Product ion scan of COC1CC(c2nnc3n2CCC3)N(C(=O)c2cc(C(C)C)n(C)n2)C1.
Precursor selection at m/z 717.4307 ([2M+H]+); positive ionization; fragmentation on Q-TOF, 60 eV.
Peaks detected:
110.0717 / 0.08
151.0872 / 1.00
160.0874 / 0.05
192.1136 / 0.06
224.1399 / 0.08
250.1559 / 0.53
260.1518 / 0.19
